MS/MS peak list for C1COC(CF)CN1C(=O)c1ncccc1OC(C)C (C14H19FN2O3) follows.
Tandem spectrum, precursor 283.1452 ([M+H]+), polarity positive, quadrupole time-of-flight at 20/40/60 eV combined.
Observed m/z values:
LARGE, above 30% of base peak | 94.0296, 120.0830 [C5H11FNO+], 122.0246, 241.0989 [C11H14FN2O3+]
MEDIUM, 5-30% | 146.0610 [C6H9FNO2+], 164.0713, 283.1455 [C14H20FN2O3+]
SMALL, below 5% | 66.0343 [C4H4N+], 100.0769 [C5H10NO+], 102.0719 [C5H9FN+], 122.0608, 165.0673
CCS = 161.2
